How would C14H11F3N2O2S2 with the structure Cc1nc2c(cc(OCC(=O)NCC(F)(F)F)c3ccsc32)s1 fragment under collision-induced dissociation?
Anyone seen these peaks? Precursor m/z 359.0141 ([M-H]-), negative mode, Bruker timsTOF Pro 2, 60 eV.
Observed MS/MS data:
strong (>30%): 192.979 219.990
medium (5-30%): 174.002 176.971 187.010 204.967 218.982
weak (<5%): 150.967 179.970
